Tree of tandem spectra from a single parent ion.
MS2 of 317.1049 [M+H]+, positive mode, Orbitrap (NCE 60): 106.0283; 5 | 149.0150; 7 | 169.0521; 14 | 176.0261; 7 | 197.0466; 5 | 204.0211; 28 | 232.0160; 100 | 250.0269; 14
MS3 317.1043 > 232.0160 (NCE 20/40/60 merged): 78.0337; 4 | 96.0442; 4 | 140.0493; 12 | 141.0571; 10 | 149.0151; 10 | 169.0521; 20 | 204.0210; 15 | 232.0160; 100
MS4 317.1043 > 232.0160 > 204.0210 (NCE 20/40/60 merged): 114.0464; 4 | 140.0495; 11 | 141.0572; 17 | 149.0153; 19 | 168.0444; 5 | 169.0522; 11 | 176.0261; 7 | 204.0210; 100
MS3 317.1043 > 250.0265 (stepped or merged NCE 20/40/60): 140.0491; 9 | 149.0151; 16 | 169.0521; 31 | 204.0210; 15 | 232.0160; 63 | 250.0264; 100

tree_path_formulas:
C17H18ClN2O2+ -(C5H11N)-> C12H7ClNO2+ -(CO)-> C11H7ClNO+
Formula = C17H17ClN2O2
Smiles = Cc1ccc(NCN2C(=O)C3C4C=CC(C4)C3C2=O)cc1Cl
